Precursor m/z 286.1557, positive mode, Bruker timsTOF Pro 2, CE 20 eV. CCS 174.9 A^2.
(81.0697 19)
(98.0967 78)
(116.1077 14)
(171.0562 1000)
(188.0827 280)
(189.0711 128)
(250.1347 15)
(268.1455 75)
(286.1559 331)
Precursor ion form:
[M+H]+
Possible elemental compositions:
C16H19N3O2 (+2.4 ppm), C11H20ClN7 (+5.4 ppm), C9H16FN9O (+7.9 ppm), C9H24FN5S2 (+9.5 ppm); 20 CHNOPSFCl formulas within 10 ppm
Provide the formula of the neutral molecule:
C16H19N3O2
What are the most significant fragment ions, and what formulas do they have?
268.1455 C16H18N3O+, 188.0827 C10H10N3O+, 171.0562 C10H7N2O+, 98.0967 C6H12N+
What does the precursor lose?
H2O (water) to 268.1455
Compound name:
N-{[1-(hydroxymethyl)cyclobutyl]methyl}-2-phenyl-1H-imidazole-4-carboxamide
Structural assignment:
C1CCC1(CO)CNC(=O)c1c[nH]c(-c2ccccc2)n1
